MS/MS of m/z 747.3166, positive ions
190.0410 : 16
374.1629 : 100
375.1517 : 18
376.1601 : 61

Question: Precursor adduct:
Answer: [2M+H]+
Question: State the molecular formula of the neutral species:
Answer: C20H24ClN3O2
Question: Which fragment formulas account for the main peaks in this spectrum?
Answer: 374.1629 C20H25ClN3O2+
Question: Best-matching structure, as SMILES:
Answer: CCC(=O)N1CCCC(c2nc(C3(c4cccc(Cl)c4)CCC3)no2)C1
Question: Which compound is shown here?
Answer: 1-(3-{3-[1-(3-chlorophenyl)cyclobutyl]-1,2,4-oxadiazol-5-yl}piperidin-1-yl)propan-1-one
Question: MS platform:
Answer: Bruker timsTOF Pro 2
Question: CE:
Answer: 20 eV
Question: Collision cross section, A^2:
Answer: 249.9
